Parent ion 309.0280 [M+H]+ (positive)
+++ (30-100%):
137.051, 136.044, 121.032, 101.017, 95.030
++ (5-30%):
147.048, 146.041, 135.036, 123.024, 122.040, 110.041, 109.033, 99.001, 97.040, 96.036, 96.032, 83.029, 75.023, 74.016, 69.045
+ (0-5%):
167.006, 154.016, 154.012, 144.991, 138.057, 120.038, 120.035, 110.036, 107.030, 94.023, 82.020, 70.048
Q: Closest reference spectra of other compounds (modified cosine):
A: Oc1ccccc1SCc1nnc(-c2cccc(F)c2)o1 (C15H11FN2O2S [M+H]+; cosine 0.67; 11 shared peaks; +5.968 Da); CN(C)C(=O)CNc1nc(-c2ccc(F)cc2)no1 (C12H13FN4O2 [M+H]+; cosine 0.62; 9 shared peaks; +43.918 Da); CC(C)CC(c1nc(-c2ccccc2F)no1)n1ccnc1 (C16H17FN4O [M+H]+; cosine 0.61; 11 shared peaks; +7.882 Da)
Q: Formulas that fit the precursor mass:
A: C12H9FN4OS2 (+1.8 ppm), C9H5ClF4N6 (+2.2 ppm), C7H9F4N2O5P (+7.2 ppm); 85 CHNOPSFCl formulas within 10 ppm
Q: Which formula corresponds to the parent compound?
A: C12H9FN4OS2
Q: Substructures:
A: thioether; benzene ring; aryl fluoride
Q: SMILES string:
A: Cc1nnc(SCc2nc(-c3ccc(F)cc3)no2)s1
Q: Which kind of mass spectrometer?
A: Bruker timsTOF Pro 2
Q: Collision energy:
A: 60 eV
Q: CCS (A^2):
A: 165.8
